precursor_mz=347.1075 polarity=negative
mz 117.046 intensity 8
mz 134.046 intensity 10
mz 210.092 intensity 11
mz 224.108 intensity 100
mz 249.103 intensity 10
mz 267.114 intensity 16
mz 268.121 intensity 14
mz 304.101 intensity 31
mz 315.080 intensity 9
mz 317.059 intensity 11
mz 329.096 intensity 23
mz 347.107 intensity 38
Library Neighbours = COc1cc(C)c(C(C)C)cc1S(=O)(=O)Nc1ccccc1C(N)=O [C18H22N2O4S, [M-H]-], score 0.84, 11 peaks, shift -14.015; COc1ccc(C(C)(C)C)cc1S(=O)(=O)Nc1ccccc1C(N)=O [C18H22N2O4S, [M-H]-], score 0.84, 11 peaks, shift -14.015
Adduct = [M-H]-
Candidate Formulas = C17H20N2O4S (+1.1 ppm), C13H26ClFO5S (-7.4 ppm), C14H24N2O4S2 (-8.5 ppm), C14H21F5O2S (-10.0 ppm); 92 CHNOPSFCl formulas within 10 ppm
Formula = C17H20N2O4S
Rdbe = 9
Smiles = c1(C(C)C)ccc(OC)c(S(=O)(=O)Nc2ccccc2C(N)=O)c1
Instrument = Bruker timsTOF Pro 2
Collision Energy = 40 eV
Ccs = 179.1
